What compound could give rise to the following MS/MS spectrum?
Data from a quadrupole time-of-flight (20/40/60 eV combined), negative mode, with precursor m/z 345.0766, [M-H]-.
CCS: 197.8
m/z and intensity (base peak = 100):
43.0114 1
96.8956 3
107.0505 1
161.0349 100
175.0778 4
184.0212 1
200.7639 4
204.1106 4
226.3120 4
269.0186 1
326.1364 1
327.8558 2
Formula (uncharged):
C16H15ClN4O3
Detected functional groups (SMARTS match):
amide; lactam; benzene ring; pyrazole; aryl chloride
Assigned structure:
O=C(CN1C(=O)COc2ccc(Cl)cc21)N1CCc2cn[nH]c2C1
